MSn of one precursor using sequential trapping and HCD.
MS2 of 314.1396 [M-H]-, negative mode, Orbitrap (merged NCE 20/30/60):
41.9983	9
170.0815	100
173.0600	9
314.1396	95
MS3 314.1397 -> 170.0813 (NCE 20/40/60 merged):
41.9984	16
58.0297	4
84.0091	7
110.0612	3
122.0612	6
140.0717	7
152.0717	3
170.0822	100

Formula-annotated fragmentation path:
C18H20NO4- -(C10H8O)-> C8H12NO3-
Elemental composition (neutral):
C18H21NO4
Give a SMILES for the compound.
O=C(NCC(O)c1ccc(-c2ccco2)cc1)C1CCOCC1
